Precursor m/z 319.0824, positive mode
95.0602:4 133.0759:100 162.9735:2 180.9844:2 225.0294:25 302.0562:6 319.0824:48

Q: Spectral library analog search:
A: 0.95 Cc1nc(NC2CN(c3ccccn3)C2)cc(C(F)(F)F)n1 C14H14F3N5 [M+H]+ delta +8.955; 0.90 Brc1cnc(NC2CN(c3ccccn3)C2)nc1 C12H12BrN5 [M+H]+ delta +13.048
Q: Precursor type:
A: [M+H]+
Q: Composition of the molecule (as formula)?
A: C15H12F2N4S
Q: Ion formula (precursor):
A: C15H13F2N4S+
Q: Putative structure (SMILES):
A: Fc1cc(F)c2nc(NC3CN(c4ccccn4)C3)sc2c1
Q: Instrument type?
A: Orbitrap ID-X
Q: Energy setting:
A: 20% (normalized)
